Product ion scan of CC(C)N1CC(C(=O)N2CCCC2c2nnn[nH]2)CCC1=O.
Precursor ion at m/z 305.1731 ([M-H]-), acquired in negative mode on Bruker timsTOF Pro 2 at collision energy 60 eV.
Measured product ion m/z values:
+++, > 30 %: 80.0499 [C5H6N-] 112.0394 [C5H6NO2-] 112.0760 [C6H10NO-] 146.0616 [C9H8NO-]
++, 5–30 %: 70.0286 [C3H4NO-] 71.0479 81.0336 [C5H5O-] 82.0646 [C5H8N-] 108.0443 [C6H6NO-] 110.0723 [C5H8N3-] 122.0600 [C7H8NO-] 124.0396 [C6H6NO2-] 131.0394 132.0455 [C8H6NO-] 136.0755 [C8H10NO-] 138.0782 [C5H8N5-]
CCS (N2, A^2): 175.2
